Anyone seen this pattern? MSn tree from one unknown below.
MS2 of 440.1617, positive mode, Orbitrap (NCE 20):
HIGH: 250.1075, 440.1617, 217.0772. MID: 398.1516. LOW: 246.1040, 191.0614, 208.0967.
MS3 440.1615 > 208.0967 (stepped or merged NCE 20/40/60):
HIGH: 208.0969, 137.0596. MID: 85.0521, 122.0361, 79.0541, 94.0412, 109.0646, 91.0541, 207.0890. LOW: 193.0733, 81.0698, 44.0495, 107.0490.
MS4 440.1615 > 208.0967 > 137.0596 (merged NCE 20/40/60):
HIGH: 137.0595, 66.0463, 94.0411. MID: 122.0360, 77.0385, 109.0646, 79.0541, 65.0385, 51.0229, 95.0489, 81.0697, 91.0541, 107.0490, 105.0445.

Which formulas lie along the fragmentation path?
C23H23FN3O5+ -(C12H9FN2O2)-> C11H14NO3+ -(C3H5NO)-> C8H9O2+
Adduct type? [M+H]+. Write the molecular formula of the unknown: C23H22FN3O5. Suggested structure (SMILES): n1c(-c2ccc(F)cc2)ccc(=O)n1CCNC(=O)COc1ccc(C(C)=O)cc1OC.
